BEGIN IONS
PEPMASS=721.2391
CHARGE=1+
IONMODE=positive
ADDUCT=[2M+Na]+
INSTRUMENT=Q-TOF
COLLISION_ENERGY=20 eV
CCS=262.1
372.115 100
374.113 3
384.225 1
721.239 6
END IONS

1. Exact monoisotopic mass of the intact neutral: 349.1249
2. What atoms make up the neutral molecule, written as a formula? C20H19N3OS
